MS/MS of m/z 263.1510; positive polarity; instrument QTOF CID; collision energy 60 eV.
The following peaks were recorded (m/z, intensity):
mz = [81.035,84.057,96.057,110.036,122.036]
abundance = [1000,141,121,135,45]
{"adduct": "[M+H]+", "candidate_formulas": "C10H19FN4O3 (-1.5 ppm), C13H18N4O2 (+2.9 ppm), C11H23N2O3P (-3.5 ppm), C12H23ClN2O2 (-4.1 ppm), C12H22O6 (+8.0 ppm); 8 CHNOPSFCl formulas within 10 ppm", "formula": "C13H18N4O2", "fragments": "110.036 C4H4N3O+, 84.057 C3H6N3+, 81.035 C5H5O+", "smiles": "CCC(C)n1nccc1NC(=O)NCc1ccoc1"}
